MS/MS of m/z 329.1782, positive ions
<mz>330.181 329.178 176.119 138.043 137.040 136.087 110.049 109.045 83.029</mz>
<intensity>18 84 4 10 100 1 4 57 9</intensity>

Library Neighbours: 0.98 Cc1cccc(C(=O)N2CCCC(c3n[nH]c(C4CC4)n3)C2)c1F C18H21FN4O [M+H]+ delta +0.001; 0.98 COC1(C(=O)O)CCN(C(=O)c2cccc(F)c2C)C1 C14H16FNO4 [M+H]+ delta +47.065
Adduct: [M+H]+
Candidate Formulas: C8H22F2N10S (-2.6 ppm), C17H26ClFN2O (-2.6 ppm), C18H21FN4O (+3.0 ppm), C11H29N4O3PS (+3.4 ppm); 38 CHNOPSFCl formulas within 10 ppm
Formula: C18H21FN4O
Fragments: 176.119 C10H14N3+, 137.040 C8H6FO+, 109.045 C7H6F+
Diagnostic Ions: 109.045 = fluorobenzyl
Smiles: Cc1cc(C(=O)N2CCCC(c3nncn3C3CC3)C2)ccc1F
Instrument: Bruker timsTOF Pro 2
Collision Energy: stepped 20/40/60 eV
Ccs: 178.7
